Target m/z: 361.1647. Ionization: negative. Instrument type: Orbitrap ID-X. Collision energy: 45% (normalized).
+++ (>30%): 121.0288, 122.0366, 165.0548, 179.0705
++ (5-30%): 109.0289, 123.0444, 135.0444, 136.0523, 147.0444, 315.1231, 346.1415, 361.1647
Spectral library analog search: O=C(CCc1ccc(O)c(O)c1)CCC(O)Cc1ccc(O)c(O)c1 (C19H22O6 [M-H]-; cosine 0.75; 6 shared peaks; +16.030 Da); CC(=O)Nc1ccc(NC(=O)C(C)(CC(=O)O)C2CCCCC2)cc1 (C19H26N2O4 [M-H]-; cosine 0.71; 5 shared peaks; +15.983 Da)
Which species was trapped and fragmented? [M-H]-
Neutral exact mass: 362.1729
Formula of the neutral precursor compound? C20H26O6
Best-matching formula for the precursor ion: C20H25O6-
Assign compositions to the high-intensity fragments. 179.0705 C10H11O3-; 165.0548 C9H9O3-; 122.0366 C7H6O2-
Natural-product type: Shikimates and Phenylpropanoids > Lignans > Dibenzylbutane lignans
Please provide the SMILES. C(CO)(Cc1ccc(O)c(OC)c1)C(CO)Cc1ccc(O)c(OC)c1
What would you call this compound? Secoisolariciresinol
Which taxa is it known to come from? Vitis vinifera, Taxus wallichiana, Solanum lycopersicum, Rubia yunnanensis, among others
